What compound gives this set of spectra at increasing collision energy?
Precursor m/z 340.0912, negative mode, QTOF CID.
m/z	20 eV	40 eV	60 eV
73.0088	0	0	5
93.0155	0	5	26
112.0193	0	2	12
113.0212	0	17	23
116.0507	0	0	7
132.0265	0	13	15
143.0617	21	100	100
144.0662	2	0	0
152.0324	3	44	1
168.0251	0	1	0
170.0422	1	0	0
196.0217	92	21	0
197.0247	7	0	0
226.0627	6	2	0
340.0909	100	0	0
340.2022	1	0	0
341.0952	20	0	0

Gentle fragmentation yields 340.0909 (C18H12F2N3O2-) as the main ion, while stronger fragmentation makes 143.0617 (C9H7N2-) the main ion.
Q: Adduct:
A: [M-H]-
Q: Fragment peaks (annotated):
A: 196.0217 C9H4F2NO2-, 152.0324 C8H4F2N-, 143.0617 C9H7N2-, 113.0212 C6H3F2-
Q: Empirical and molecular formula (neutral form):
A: C18H13F2N3O2
Q: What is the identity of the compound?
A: 2-[(3,5-difluorophenyl)formamido]-N-(quinolin-6-yl)acetamide
Q: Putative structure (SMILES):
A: O=C(CNC(=O)c1cc(F)cc(F)c1)Nc1ccc2ncccc2c1
